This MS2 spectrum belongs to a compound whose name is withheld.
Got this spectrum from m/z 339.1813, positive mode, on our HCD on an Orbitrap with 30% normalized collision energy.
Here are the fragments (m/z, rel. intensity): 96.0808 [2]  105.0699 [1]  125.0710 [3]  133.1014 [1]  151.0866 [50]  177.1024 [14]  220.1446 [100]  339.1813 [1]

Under [M+H]+, neutral M equals 339.1813 - 1.0073 = 338.1740 Da.
Elemental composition C19H22N4O2 (-0.7 ppm, RDBE 11), picked from 19 formulas within 5 ppm.
Top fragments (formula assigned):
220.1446 C12H18N3O+, loss of C7H5NO
177.1024 C10H13N2O+, loss of C9H10N2O
151.0866 C8H11N2O+, loss of C11H12N2O
125.0710 C6H9N2O+, loss of C13H14N2O
Interpreted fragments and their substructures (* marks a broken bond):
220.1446 *C(C)N1CCN(c2cc(OC)ccn2)CC1
177.1024 *CCN(CC*)c1cc(OC)ccn1
125.0710 *N(*)c1cc(OC)ccn1
Formula C19H22N4O2 - structure COc1ccnc(N2CCN(C(C)c3nc4ccccc4o3)CC2)c1.
